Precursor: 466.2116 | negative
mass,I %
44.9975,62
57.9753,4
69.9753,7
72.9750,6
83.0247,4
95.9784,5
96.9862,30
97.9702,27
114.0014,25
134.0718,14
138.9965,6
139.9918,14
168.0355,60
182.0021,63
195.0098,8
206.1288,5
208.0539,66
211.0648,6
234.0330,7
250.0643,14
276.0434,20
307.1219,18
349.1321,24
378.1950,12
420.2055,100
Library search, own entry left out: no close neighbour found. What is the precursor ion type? [M+HCOO]-. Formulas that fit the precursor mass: C17H29F2N5O5 (-0.7 ppm), C14H32N9O2PS (-0.8 ppm), C20H28FN5O4 (+2.1 ppm), C18H33F2N5S2 (-2.7 ppm), C20H31N5O3S (-3.2 ppm); 45 CHNOPSFCl formulas within 5 ppm. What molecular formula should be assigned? C20H31N5O3S. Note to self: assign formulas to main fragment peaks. 420.2055 C20H30N5O3S-, 307.1219 C14H19N4O2S-, 276.0434 C12H10N3O3S-, 208.0539 C9H10N3OS-, 182.0021 C6H4N3O2S-. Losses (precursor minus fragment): CH2O2 (formic acid from the adduct) to 420.2055. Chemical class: N-arylamides. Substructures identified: amide, piperidine, pyrrolidine, thiazole. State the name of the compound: N-BUTYL-1-[4-ACETAMIDO-5-(PYRROLIDINE-1-CARBONYL)-1,3-THIAZOL-2-YL]PIPERIDINE-4-CARBOXAMIDE. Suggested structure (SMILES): CCCCNC(=O)C1CCN(c2nc(NC(C)=O)c(C(=O)N3CCCC3)s2)CC1. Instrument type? Orbitrap ID-X, MSn scans merged into one pseudo-MS2. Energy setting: stepped or merged NCE 15/20/40/60.
